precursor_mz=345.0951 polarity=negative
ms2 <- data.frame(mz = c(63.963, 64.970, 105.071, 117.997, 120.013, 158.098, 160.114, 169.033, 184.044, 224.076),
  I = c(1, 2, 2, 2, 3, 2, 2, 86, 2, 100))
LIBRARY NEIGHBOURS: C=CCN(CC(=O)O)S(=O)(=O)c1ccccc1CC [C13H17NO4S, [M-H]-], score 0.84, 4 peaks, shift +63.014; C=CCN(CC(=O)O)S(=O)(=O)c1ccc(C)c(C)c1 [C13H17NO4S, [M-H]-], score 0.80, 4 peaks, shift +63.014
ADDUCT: [M-H]-
FORMULA: C14H22N2O4S2
FRAGMENTS: 224.076 C11H14NO2S-; 169.033 C8H9O2S-; 120.013 C3H6NO2S-
SMILES: CCc1ccccc1S(=O)(=O)N(CCNS(C)(=O)=O)C1CC1
INSTRUMENT: Bruker timsTOF Pro 2
COLLISION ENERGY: 40 eV
CCS: 175.4
